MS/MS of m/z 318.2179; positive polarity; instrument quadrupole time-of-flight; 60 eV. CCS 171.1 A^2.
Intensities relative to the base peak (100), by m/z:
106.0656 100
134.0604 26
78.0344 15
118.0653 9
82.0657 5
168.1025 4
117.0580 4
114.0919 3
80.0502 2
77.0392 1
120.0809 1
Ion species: [M+H]+
What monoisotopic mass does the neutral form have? 317.2103
Proposed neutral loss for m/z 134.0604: C10H20N2O
Chemical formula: C18H27N3O2
Top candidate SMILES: COC1CC(CN2CCCC2)N(C(=O)CCc2ccccn2)C1
